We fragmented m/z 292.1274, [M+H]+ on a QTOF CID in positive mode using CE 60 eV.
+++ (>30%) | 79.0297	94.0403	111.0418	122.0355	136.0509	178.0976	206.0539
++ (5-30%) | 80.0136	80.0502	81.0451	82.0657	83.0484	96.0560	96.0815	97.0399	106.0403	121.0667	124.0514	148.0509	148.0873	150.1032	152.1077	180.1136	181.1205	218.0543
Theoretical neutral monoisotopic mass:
291.1195
Can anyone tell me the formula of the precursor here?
C12H17F3N3O2+
What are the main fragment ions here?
218.0543 C8H7F3N3O+, 206.0539 C7H7F3N3O+, 178.0976 C9H12N3O+, 136.0509 C6H6N3O+, 94.0403 C4H4N3+
Identify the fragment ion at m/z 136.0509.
C6H6N3O+
From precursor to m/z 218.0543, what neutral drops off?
C4H10O
Predicted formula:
C12H16F3N3O2
Total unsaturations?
5
Functional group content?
alcohol; aniline nitrogen; pyrrolidine; trifluoromethyl
Best-matching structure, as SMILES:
OCC1CN(c2ccc(OCC(F)(F)F)nn2)CC1C
Identity:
[(3S,4S)-4-methyl-1-[6-(2,2,2-trifluoroethoxy)pyridazin-3-yl]pyrrolidin-3-yl]methanol
